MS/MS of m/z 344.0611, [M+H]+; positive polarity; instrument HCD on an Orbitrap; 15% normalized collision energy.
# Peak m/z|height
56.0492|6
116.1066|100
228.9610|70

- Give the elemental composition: C13H18BrN3O3
- SMILES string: CC(C)OC1CN(C(=O)Nc2cn(C)cc(Br)c2=O)C1
